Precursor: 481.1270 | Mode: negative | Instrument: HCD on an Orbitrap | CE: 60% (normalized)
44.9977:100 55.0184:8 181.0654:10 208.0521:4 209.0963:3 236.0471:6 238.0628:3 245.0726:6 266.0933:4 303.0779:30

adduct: [M+HCOO]-
formula: C22H25ClO7
fragments: 303.0779 C17H16ClO3-; 181.0654 C13H9O-; 55.0184 C3H3O-
groups: alcohol; benzene ring; aryl chloride
smiles: CCOc1ccc(Cc2cc(C34OCC(CO)(O3)C(O)C(O)C4O)ccc2Cl)cc1
name: Ertugliflozin
